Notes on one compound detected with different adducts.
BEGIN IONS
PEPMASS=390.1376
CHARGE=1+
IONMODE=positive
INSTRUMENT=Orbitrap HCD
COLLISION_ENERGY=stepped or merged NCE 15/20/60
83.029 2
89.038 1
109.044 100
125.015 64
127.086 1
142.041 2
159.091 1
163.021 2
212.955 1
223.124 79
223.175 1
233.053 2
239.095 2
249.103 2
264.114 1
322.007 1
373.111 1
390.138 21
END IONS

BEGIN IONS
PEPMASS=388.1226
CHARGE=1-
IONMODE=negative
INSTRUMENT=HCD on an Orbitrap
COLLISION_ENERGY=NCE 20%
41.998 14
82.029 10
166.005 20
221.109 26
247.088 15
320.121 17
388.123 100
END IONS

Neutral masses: 389.1303 from 390.1376 as [M+H]+; 389.1299 from 388.1226 as [M-H]-.
Deduce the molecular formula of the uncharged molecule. C20H21ClFN3O2. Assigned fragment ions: from the [M+H]+ precursor, 223.124 C12H16FN2O+, 109.044 C7H6F+. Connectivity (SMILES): O=C(NCc1ccc(Cl)cc1)NCC1CC(=O)N(Cc2ccc(F)cc2)C1.
